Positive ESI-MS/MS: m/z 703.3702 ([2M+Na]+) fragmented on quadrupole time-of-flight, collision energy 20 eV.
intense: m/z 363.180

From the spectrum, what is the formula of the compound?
C19H24N4O2
Key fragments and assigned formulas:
363.180 C19H24N4NaO2+
